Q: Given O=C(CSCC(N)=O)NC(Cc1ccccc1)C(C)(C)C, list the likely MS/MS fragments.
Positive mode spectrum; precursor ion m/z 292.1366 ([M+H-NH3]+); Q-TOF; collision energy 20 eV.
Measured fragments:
|MZ|Relative (%)|
|:-:|:-:|
|264.142|100|
|104.017|81|
|105.070|59|
|91.054|9|
|292.141|7|
|132.012|4|
|266.135|3|
|173.132|3|
|110.991|3|
Collision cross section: 165.6
